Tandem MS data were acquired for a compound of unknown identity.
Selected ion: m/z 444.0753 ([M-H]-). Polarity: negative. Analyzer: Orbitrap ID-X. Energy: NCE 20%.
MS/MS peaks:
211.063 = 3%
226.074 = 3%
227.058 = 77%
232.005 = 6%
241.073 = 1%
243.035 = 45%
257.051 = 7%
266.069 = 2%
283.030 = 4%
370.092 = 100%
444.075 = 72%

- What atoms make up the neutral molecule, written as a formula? C20H14F3N5O2S
- Enter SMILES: O=C(CSc1nc2[nH]ncc2c(=O)n1-c1ccccc1)Nc1cccc(C(F)(F)F)c1
